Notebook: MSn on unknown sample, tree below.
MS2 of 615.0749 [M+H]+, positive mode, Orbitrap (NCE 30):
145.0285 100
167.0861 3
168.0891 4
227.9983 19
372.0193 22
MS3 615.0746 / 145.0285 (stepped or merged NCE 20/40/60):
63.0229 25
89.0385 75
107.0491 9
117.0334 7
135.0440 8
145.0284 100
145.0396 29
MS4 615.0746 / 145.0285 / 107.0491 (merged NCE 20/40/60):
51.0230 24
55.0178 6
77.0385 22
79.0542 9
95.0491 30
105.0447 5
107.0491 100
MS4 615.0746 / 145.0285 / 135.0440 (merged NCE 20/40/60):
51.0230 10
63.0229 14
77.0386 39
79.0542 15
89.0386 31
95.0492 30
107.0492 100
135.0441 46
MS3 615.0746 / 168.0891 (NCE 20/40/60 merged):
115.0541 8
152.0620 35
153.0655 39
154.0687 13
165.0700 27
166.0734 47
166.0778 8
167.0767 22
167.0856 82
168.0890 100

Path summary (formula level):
C29H25Cl2N2O7S+, minus C20H20Cl2N2O5S gives C9H5O2+
Q: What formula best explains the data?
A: C29H24Cl2N2O7S
Q: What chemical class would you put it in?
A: Carboxylic acids and derivatives / Amino acids, peptides, and analogues
Q: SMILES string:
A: CS(=O)(=O)c1cccc(CC(NC(=O)c2c(Cl)cc3c(c2Cl)CCN(C(=O)c2ccc4ccoc4c2)C3)C(=O)O)c1
Q: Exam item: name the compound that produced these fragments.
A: Lifitegrast
